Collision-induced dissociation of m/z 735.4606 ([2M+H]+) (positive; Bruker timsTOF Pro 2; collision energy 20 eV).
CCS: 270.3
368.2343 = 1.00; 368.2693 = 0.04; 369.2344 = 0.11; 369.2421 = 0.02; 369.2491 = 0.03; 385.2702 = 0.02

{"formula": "C22H29N3O2"}
